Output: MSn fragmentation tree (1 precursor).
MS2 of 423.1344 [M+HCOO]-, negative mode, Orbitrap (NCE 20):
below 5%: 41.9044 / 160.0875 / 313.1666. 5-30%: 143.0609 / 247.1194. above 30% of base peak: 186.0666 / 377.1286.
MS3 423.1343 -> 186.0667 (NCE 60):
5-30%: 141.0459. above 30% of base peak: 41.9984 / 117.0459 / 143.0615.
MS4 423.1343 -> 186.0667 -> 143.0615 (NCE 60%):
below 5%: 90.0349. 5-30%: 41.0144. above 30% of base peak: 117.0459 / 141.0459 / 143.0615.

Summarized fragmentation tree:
C18H23N4O6S- -(C8H15NO5S)-> C10H8N3O- -(CHNO)-> C9H7N2-
Identify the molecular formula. C17H22N4O4S. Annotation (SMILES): CC(NC(=O)N1CCOC2(CCS(=O)(=O)C2)C1)c1nc2ccccc2[nH]1.
